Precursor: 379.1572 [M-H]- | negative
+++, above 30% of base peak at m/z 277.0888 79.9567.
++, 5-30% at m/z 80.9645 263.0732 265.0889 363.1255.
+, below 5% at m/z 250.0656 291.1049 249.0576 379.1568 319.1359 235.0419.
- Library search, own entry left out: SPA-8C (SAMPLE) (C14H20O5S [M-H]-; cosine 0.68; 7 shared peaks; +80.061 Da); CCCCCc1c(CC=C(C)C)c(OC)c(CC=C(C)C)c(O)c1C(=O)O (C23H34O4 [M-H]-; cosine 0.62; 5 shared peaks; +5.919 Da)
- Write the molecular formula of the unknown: C20H28O5S
- Note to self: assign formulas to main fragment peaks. 363.1255 C19H23O5S-; 291.1049 C16H19O3S-; 277.0888 C15H17O3S-; 265.0889 C14H17O3S-; 263.0732 C14H15O3S-; 250.0656 C13H14O3S-; 80.9645 HO3S-; 79.9567 O3S-
- Class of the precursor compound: Diterpenoids
- Name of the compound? Ecabet
- Putative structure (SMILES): CC(C)c1cc2c(cc1S(=O)(=O)O)C1(C)CCCC(C)(C(=O)O)C1CC2
- Instrument: Orbitrap ID-X
- Energy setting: NCE 75
